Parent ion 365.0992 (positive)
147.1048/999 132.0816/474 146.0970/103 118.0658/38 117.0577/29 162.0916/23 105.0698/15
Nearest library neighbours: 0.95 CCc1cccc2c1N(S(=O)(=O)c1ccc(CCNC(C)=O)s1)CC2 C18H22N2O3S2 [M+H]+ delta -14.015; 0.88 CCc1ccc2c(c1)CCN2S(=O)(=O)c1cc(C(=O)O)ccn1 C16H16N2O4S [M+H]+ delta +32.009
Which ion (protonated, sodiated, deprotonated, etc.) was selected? [M+H]+
Best-fit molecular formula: C17H20N2O3S2
Which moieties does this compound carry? amide; aniline nitrogen; sulfonamide; benzene ring; thiophene
Structure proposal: CCc1cccc2c1N(S(=O)(=O)c1ccc(CNC(C)=O)s1)CC2
Instrument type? Bruker timsTOF Pro 2
CE: 20/40/60 eV combined
CCS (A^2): 172.3
